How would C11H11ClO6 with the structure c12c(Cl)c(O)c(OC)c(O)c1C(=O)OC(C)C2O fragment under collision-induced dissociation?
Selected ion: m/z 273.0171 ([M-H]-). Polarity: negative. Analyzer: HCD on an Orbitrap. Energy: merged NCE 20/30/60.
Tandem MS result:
65.0031 17 C4HO-
94.0059 16
119.0138 7 C7H3O2-
122.0009 15 C6H2O3-
149.0244 8 C8H5O3-
149.9958 20 C7H2O4-
257.9923 100
273.0158 94 C11H10ClO6-
